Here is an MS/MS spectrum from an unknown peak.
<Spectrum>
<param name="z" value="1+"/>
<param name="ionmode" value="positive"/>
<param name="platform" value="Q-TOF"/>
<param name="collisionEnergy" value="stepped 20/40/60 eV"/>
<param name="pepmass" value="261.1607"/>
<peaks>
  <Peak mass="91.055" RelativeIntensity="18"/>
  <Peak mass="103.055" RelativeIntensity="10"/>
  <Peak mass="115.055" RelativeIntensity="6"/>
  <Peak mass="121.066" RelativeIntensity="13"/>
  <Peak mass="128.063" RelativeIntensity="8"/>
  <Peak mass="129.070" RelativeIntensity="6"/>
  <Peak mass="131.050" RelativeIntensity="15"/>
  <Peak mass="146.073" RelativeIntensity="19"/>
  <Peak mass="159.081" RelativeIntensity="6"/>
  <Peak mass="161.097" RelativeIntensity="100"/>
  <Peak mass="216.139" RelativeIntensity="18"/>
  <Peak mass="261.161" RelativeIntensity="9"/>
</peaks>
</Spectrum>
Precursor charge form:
[M+H]+
What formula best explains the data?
C15H20N2O2
Assigned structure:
COc1cccc2c1CCC(NC1(C(N)=O)CC1)C2
Identify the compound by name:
1-[(5-methoxy-1,2,3,4-tetrahydronaphthalen-2-yl)amino]cyclopropane-1-carboxamide
